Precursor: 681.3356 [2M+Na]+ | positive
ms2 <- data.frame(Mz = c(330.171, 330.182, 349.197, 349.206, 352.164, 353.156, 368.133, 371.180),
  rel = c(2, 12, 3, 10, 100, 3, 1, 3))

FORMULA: C18H23N3O3
INSTRUMENT: Bruker timsTOF Pro 2
COLLISION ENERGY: 20 eV
CCS: 260.4
